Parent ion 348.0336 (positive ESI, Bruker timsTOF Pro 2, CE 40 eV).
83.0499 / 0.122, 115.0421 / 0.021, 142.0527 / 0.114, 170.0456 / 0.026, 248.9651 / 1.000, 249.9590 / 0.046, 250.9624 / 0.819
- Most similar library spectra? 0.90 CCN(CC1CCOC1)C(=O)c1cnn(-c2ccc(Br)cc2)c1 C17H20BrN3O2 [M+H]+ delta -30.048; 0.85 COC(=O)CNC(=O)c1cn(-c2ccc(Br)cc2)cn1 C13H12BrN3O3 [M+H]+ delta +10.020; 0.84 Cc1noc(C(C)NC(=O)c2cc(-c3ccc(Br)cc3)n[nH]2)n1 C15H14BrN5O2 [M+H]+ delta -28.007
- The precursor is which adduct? [M+H-CH3OH]+
- Formula: C16H18BrN3O3
- Which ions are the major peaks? 248.9651 C10H6BrN2O+; 142.0527 C9H6N2+; 83.0499 C5H7O+
- Structure, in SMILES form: CCC(CNC(=O)c1ccn(-c2ccc(Br)cc2)n1)C(=O)OC
